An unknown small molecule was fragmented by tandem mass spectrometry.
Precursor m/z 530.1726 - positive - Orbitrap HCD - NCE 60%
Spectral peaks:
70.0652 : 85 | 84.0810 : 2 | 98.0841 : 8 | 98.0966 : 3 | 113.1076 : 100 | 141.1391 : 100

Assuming [M+H]+, what neutral mass results? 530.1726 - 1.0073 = 529.1653 Da.
formula_candidates=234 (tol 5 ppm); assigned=C26H29Cl2N5O3; error=+1.1 ppm; rdbe=14
Can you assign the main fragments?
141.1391 C8H17N2+, loss of C18H13Cl2N3O3
113.1076 C6H13N2+, loss of C20H17Cl2N3O3
98.0966 C6H12N+, loss of C20H18Cl2N4O3
98.0841 C5H10N2+, loss of C21H20Cl2N3O3
70.0652 C4H8N+, loss of C22H22Cl2N4O3
Annotated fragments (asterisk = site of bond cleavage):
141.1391 *CCCN1CCN(C)CC1
113.1076 *CN1CCN(C)CC1
98.0841 *N1CCN(C)CC1
Into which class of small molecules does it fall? Organoheterocyclic compounds > Quinolines and derivatives > Aminoquinolines and derivatives
Identified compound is Bosutinib; C26H29Cl2N5O3; C1CN(CCCOc2cc3ncc(C#N)c(Nc4cc(OC)c(Cl)cc4Cl)c3cc2OC)CCN1C
